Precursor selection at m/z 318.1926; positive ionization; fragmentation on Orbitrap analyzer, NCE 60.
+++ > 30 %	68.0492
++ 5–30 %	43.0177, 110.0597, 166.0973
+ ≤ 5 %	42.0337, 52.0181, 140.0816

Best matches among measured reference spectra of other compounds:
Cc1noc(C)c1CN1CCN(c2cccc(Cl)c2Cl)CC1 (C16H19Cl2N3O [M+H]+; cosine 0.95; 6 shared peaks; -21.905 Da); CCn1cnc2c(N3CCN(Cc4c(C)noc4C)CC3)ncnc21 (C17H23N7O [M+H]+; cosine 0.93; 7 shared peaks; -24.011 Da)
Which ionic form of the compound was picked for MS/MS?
[M+H]+
Provide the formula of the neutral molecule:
C16H23N5O2
Assigned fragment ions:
166.0973 C8H12N3O+, 110.0597 C6H8NO+, 68.0492 C4H6N+
Which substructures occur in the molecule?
methoxy, tertiary amine, piperazine, pyrimidine
Proposed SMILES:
C1CN(c2nc(C)cc(OC)n2)CCN1Cc1c(C)noc1C
